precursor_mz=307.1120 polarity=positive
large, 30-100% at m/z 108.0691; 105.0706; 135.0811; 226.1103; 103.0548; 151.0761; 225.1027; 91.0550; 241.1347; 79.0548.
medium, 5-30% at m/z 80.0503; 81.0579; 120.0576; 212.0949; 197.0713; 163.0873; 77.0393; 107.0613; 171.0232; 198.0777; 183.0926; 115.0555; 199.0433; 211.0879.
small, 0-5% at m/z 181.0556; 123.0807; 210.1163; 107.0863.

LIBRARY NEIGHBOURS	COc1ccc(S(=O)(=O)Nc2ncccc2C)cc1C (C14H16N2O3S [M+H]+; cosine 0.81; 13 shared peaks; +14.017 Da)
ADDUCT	[M+H]+
CANDIDATE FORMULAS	C8H18N8OS2 (+0.7 ppm), C13H23O4PS (-2.4 ppm), C15H18N2O3S (+3.0 ppm), C11H17F2N4O2P (-3.3 ppm); 53 CHNOPSFCl formulas within 10 ppm
FORMULA	C15H18N2O3S
FRAGMENTS	135.0811 C9H11O+; 108.0691 C6H8N2+; 105.0706 C8H9+
GROUPS	methoxy, sulfonamide, benzene ring, pyridine
NAME	5-ethyl-2-methoxy-N-(4-methylpyridin-2-yl)benzene-1-sulfonamide
SMILES	CCc1ccc(OC)c(S(=O)(=O)Nc2cc(C)ccn2)c1
INSTRUMENT	Bruker timsTOF Pro 2
COLLISION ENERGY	40 eV
CCS	173.3
